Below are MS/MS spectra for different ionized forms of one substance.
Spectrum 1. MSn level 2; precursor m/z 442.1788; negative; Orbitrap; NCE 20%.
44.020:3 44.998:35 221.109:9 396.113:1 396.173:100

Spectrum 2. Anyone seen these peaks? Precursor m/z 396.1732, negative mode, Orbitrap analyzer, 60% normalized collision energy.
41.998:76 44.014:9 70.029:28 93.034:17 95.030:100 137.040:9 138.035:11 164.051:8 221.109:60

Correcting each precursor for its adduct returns 397.1806 from 442.1788 as [M+HCOO]-; 397.1805 from 396.1732 as [M-H]-.
Anyone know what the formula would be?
C22H24FN3O3
List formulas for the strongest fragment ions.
from the [M+HCOO]- precursor, 396.173 C22H23FN3O3-; 221.109 C15H13N2-
Enter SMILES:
O=C(NC1CCN(C(=O)C2NCCOc3ccccc32)CC1)c1ccc(F)cc1
